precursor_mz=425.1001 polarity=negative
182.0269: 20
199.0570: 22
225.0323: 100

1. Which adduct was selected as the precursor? [M-H]-
2. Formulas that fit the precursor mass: C22H22N2O3S2 (+0.5 ppm), C16H27ClF4O2S2 (-0.8 ppm), C16H24F2N2O5S2 (-4.9 ppm); 140 CHNOPSFCl formulas within 5 ppm
3. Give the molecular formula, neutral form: C22H22N2O3S2
4. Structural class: Benzene and substituted derivatives / Benzenesulfonamides
5. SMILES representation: NS(=O)(=O)c1ccc(CCNC(=O)C(Sc2ccccc2)c2ccccc2)cc1
6. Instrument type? Orbitrap ID-X
7. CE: NCE 20
